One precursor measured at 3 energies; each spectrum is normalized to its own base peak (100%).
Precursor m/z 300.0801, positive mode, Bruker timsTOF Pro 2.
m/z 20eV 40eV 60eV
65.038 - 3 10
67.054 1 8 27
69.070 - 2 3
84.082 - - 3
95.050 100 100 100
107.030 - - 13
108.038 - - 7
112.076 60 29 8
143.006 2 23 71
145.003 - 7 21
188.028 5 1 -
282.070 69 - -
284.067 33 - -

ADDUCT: [M+H]+
FRAGMENTS: 282.070 C14H14ClFNO2+; 143.006 C7H5ClF+; 112.076 C6H10NO+; 107.030 C7H4F+; 95.050 C6H7O+; 67.054 C5H7+; 65.038 C5H5+
FORMULA: C14H15ClFNO3
SMILES: O=C(Cc1ccc(F)cc1Cl)NC1CCCC1C(=O)O
